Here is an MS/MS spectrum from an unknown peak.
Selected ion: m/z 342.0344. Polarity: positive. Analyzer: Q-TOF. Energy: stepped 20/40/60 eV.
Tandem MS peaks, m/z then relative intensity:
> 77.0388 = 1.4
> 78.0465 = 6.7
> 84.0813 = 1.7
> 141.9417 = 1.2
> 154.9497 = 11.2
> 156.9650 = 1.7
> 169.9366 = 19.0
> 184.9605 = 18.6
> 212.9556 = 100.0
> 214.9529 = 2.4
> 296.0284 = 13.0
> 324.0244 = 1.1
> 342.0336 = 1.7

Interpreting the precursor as [M+H]+ gives M = 342.0344 - 1.0073, i.e. 341.0271 Da.
Elemental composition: C14H16BrNO4, +2.5 ppm, RDBE 7.
Fragment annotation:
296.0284 C13H15BrNO2+, loss of formic acid (or H2O + CO) (CH2O2)
212.9556 C8H6BrO2+, loss of C6H11NO2
184.9605 C7H6BrO+, loss of C7H11NO3
169.9366 C6H3BrO+, loss of C8H14NO3
154.9497 C6H4Br+, loss of C8H13NO4
Candidate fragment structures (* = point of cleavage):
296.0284 *C1(NC(=O)c2cc(OC)ccc2Br)CCCC1
212.9556 *C(=O)c1cc(OC)ccc1Br
184.9605 *c1cc(OC)ccc1Br
169.9366 *Oc1ccc(Br)c(*)c1
Verdict: COc1ccc(Br)c(C(=O)NC2(C(=O)O)CCCC2)c1 (formula C14H16BrNO4).
